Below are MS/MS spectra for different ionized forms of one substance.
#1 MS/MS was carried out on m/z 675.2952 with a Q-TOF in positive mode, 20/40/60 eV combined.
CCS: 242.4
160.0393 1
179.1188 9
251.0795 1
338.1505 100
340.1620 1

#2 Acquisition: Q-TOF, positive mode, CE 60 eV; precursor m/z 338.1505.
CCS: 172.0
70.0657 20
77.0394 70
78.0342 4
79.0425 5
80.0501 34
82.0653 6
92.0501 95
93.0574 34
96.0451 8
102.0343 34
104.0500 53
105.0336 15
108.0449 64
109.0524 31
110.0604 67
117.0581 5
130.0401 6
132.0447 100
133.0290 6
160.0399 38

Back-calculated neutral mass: 337.1440 from 675.2952 as [2M+H]+, 337.1432 from 338.1505 as [M+H]+.
- From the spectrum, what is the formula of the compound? C19H19N3O3
- Label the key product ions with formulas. from the [M+H]+ precursor, 132.0447 C8H6NO+; 110.0604 C6H8NO+; 108.0449 C6H6NO+; 92.0501 C6H6N+; 77.0394 C6H5+
- In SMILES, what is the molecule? O=C(Cc1noc2ccccc12)N1CCC(OCc2ccncc2)C1
